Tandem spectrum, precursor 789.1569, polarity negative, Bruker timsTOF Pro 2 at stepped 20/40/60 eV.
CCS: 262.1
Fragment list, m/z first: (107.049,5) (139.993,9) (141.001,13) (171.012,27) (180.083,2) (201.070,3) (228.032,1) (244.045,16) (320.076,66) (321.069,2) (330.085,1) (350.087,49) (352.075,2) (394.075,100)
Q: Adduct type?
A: [2M-H]-
Q: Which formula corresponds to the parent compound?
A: C18H18FNO6S
Q: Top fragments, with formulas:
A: 350.087 C17H17FNO4S-, 244.045 C10H11FNO3S-, 141.001 C6H5O2S-, 107.049 C7H7O-
Q: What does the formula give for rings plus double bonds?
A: 10
Q: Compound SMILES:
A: COc1ccc(S(=O)(=O)N2CCOCC2c2cccc(F)c2)cc1C(=O)O
